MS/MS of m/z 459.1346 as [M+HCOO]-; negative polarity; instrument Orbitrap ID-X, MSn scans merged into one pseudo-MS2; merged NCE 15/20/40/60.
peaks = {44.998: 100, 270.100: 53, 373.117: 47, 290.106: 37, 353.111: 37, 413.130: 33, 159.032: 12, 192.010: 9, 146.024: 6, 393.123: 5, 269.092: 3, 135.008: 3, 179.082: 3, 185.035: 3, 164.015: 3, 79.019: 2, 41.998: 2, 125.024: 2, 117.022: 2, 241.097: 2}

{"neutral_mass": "414.1378", "fragments": "413.130 C17H19F6N2O3-, 393.123 C17H18F5N2O3-, 373.117 C17H17F4N2O3-, 353.111 C17H16F3N2O3-", "neutral_losses": "CH2O2 (formic acid from the adduct) to 413.130", "formula": "C17H20F6N2O3", "name": "flecainide", "smiles": "O=C(NCC1CCCCN1)c1cc(OCC(F)(F)F)ccc1OCC(F)(F)F"}
